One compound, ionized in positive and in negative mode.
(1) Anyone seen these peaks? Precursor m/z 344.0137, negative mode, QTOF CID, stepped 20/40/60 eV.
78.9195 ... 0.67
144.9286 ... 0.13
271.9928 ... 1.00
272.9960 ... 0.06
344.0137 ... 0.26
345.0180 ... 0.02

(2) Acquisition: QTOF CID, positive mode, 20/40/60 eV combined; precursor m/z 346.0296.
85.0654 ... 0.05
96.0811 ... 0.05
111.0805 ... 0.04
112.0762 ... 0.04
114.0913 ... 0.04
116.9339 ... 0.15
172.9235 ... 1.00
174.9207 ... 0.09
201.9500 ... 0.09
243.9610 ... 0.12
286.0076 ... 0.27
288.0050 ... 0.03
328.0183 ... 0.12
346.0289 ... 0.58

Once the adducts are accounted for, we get 345.0210 from 344.0137 as [M-H]-; 345.0223 from 346.0296 as [M+H]+.
FORMULA: C13H16BrNO5
FRAGMENTS: from the [M-H]- precursor, 271.9928 C10H11BrNO3-; 144.9286 C4H2BrO-; 78.9195 Br-
SMILES: O=C(O)CCN(CC1CCCO1)C(=O)c1ccc(Br)o1
